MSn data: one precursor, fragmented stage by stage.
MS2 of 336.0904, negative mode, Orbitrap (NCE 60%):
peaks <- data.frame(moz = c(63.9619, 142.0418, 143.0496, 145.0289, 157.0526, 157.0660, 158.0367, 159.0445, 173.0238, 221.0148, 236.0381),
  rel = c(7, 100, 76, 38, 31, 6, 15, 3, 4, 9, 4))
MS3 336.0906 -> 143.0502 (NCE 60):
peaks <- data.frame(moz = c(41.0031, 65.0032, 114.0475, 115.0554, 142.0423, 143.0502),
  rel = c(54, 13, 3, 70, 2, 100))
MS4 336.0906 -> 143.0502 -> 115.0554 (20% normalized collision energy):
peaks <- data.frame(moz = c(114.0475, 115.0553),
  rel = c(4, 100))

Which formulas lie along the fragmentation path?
C16H18NO5S- -(C6H11NO4S)-> C10H7O- -(CO)-> C9H7-
Ionization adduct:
[M-H]-
Elemental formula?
C16H19NO5S
Give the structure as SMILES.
COc1ccc(S(=O)(=O)NC(C(=O)O)C(C)C)c2ccccc12
